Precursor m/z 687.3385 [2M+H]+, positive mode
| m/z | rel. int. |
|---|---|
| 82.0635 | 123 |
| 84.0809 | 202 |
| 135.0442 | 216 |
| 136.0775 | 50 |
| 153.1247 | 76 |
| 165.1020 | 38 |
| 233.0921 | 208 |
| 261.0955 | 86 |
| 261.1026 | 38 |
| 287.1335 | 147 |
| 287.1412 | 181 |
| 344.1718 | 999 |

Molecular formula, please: C17H21N5O3. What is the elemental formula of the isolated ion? C34H43N10O6+. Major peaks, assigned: 344.1718 C17H22N5O3+, 135.0442 C8H7O2+, 84.0809 C5H10N+. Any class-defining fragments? 84.0809 = tetrahydropyridinium (piperidine type). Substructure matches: amide; secondary amine; benzene ring; piperidine. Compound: N-[(1,3-dioxaindan-4-yl)methyl]-5-methyl-1-(piperidin-4-yl)-1H-1,2,3-triazole-4-carboxamide. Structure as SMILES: Cc1c(C(=O)NCc2cccc3c2OCO3)nnn1C1CCNCC1. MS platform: Bruker timsTOF Pro 2. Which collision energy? 40 eV. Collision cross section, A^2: 266.5.
